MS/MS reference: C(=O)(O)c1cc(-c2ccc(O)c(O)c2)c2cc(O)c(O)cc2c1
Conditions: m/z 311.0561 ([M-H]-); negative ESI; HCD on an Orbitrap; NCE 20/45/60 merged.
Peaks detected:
| m/z | rel. int. |
|---|---|
| 193.0654 | 7 |
| 209.0602 | 3 |
| 211.0758 | 7 |
| 220.0522 | 4 |
| 221.0601 | 4 |
| 237.0548 | 3 |
| 238.0627 | 5 |
| 239.0703 | 5 |
| 265.0494 | 7 |
| 266.0571 | 5 |
| 267.0648 | 88 |
| 311.0541 | 100 |
